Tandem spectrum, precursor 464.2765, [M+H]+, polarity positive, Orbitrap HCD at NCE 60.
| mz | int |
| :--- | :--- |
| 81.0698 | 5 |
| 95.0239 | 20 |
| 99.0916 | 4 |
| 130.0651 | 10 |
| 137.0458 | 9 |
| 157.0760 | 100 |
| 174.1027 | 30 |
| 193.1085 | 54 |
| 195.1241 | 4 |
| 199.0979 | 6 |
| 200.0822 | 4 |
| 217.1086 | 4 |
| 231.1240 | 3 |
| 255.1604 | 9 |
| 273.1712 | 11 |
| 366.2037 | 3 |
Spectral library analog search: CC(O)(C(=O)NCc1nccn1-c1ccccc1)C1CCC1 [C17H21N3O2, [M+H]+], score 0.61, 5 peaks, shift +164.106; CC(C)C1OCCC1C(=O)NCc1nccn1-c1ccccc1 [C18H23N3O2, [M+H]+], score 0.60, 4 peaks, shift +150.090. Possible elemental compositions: C25H33N7O2 (-0.8 ppm), C23H43FNO3PS (+1.5 ppm), C23H42ClNO6 (-1.8 ppm), C22H42FN3O2S2 (-2.2 ppm), C20H36F3N7S (-2.8 ppm); 51 CHNOPSFCl formulas within 5 ppm. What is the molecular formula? C25H33N7O2. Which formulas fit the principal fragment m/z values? 273.1712 C15H21N4O+, 255.1604 C15H19N4+, 199.0979 C11H11N4+, 195.1241 C9H15N4O+, 193.1085 C9H13N4O+, 174.1027 C10H12N3+, 157.0760 C10H9N2+, 81.0698 C6H9+. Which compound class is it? Organoheterocyclic compounds > Azoles > Imidazoles. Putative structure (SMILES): CCCCNc1ncc(C(=O)NCc2ccc(-n3ccnc3)cc2)c(NC2CCC(O)CC2)n1.
